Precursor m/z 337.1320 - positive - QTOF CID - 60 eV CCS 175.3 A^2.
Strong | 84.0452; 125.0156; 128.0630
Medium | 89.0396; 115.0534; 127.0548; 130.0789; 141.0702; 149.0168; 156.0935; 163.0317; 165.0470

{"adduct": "[M+H]+", "fragments": "128.0630 C10H8+, 127.0548 C10H7+, 125.0156 C7H6Cl+, 89.0396 C7H5+, 84.0452 C4H6NO+", "formula": "C17H21ClN2O3", "rdbe": "8", "smiles": "O=C1CCC(C(=O)NCC2(c3cccc(Cl)c3)CCOCC2)N1"}
